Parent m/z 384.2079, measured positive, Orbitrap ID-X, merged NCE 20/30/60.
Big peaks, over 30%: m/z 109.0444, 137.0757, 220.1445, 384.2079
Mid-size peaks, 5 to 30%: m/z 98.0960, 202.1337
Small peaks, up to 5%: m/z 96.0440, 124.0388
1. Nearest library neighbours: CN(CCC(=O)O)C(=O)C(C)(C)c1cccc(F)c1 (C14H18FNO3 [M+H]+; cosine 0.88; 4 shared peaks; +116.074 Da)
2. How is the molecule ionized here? [M+H]+
3. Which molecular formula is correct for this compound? C22H26FN3O2
4. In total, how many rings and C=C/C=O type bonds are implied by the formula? 11
5. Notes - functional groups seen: amide, benzene ring, pyridine, piperidine, aryl fluoride
6. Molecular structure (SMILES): CC(C)(C(=O)N1CCC(CNC(=O)c2ccccn2)CC1)c1ccc(F)cc1
